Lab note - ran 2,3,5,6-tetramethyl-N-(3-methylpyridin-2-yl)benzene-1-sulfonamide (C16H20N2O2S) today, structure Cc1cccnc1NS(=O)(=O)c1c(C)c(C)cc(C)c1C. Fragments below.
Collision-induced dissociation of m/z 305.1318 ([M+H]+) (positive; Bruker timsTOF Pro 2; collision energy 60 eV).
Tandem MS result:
high, over 30%	108.0686, 107.0607, 105.0700, 91.0545, 91.0418, 81.0575, 80.0498
mid, 5 to 30%	211.1230, 133.1013, 119.0859, 117.0701, 115.0546, 103.0547, 92.0514, 79.0546, 77.0388
low, up to 5%	196.1003, 137.0168, 131.0854, 93.0700
